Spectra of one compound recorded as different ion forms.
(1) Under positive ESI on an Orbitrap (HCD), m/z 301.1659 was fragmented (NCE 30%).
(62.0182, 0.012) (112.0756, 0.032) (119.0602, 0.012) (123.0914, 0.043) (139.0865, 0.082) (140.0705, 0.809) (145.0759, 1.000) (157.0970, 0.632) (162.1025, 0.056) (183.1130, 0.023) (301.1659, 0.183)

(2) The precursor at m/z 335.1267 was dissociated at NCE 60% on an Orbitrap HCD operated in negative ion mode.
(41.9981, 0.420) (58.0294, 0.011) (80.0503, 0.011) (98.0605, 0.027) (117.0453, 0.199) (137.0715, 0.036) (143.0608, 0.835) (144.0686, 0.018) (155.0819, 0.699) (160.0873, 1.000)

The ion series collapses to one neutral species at 300.1586 from 301.1659 as [M+H]+; 300.1573 from 335.1267 as [M+Cl]-.
FORMULA	C16H20N4O2
FRAGMENTS	from the [M+H]+ precursor, 162.1025 C9H12N3+; 157.0970 C7H13N2O2+; 145.0759 C9H9N2+; 140.0705 C7H10NO2+; 139.0865 C7H11N2O+
SMILES	CC(NC(=O)C1CCN(C)C(=O)C1)c1nc2ccccc2[nH]1
